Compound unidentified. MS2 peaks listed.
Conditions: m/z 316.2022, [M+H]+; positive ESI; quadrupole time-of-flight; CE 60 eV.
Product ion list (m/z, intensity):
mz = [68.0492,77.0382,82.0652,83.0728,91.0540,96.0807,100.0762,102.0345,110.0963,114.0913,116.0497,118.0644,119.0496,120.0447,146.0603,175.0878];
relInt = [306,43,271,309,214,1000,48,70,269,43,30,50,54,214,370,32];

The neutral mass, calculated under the [M+H]+ assumption, is 316.2022 - 1.0073 = 315.1949 Da.
At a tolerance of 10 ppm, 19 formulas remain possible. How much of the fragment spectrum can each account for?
C18H25N3O2 +0.8 ppm, 100%
C13H26ClN7 +3.5 ppm, 94%
C14H21N9 +9.3 ppm, 96%
Peak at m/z 175.0878: consistent with C10H11N2O+ from C18H25N3O2, impossible for C14H21N9.
C18H25N3O2 (+0.8 ppm, RDBE 8) gives the best fit to the product ions.
Main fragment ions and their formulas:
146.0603 C9H8NO+, loss of C9H18N2O
120.0447 C7H6NO+, loss of C11H20N2O
110.0963 C7H12N+, loss of C11H14N2O2
102.0345 C7H4N+, loss of C11H22N2O2
96.0807 C6H10N+, loss of C12H16N2O2
91.0540 C7H7+, loss of C11H19N3O2
83.0728 C5H9N+, loss of C13H17N2O2
82.0652 C5H8N+, loss of C13H18N2O2
68.0492 C4H6N+, loss of C14H20N2O2
Fragment-to-structure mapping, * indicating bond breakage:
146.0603 *CCOc1ccccc1C#N
120.0447 *Oc1ccccc1C#N
110.0963 *CCN1CCC(*)C1C
102.0345 *c1ccccc1C#N
Answer: C18H25N3O2, CC1C(N2CCOCC2)CCN1CCOc1ccccc1C#N
